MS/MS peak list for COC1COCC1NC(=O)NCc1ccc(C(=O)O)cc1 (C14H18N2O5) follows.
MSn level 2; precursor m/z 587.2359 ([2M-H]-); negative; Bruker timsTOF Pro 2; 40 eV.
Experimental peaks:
abundant [30-100%]: 293.1150 [C14H17N2O5-]
less abundant [5-30%]: 249.1249 [C13H17N2O3-]
low abundance [0-5%]: 132.0458 [C8H6NO-]
CCS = 237.3
